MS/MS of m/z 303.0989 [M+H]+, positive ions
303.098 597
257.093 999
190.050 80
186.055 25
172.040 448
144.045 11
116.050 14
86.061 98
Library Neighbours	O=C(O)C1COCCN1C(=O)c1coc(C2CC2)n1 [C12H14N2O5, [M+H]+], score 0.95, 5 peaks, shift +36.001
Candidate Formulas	C15H14N2O5 (+4.5 ppm), C12H18N2O5S (-6.7 ppm), C18H19ClS (+6.7 ppm), C10H15ClN6O3 (+7.3 ppm), C11H16FN4O3P (-9.2 ppm); 53 CHNOPSFCl formulas within 10 ppm
Formula	C15H14N2O5
Fragments	257.093 C14H13N2O3+, 172.040 C10H6NO2+, 86.061 C4H8NO+
Rdbe	10
Groups	carboxylic acid, amide, benzene ring, morpholine
Smiles	O=C(O)C1CN(C(=O)c2coc(-c3ccccc3)n2)CCO1
Instrument	Bruker timsTOF Pro 2
Collision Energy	20 eV
